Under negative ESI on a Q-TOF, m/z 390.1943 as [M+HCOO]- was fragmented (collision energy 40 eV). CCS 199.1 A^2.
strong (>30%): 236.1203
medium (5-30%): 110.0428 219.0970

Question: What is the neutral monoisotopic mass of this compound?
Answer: 345.1965
Question: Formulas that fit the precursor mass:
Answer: C18H32FNS2 (+0.2 ppm), C14H29F2NO6 (-0.6 ppm), C18H24FN5O (-1.1 ppm), C20H28ClN3 (-3.1 ppm); 29 CHNOPSFCl formulas within 10 ppm
Question: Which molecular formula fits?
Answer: C18H24FN5O
Question: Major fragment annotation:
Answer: 236.1203 C12H15FN3O-, 110.0428 C6H5FN-
Question: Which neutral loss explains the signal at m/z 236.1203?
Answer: C7H10N2O2
Question: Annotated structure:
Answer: Cc1n[nH]c(C)c1CNC(=O)NC1CCCN(c2ccccc2F)C1
